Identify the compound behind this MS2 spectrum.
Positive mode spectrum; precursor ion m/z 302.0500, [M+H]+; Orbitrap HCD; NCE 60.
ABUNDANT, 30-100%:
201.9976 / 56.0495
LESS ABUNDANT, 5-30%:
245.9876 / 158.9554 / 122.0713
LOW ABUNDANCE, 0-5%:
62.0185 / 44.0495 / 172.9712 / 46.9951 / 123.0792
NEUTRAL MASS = 301.0426
PRECURSOR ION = C11H17BrN3O2+
FRAGMENTS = 245.9876 C7H9BrN3O2+; 201.9976 C6H9BrN3+; 158.9554 C4H4BrN2+; 122.0713 C6H8N3+; 56.0495 C3H6N+
NEUTRAL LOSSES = C4H8 (butene) to 245.9876; C5H8O2 (C5H8O2 (Boc group as isobutene + CO2)) to 201.9976
FORMULA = C11H16BrN3O2
RDBE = 5
GROUPS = carbamate; imidazole; aryl bromide
SMILES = CC(C)(C)OC(=O)N1CCn2c(Br)cnc2C1
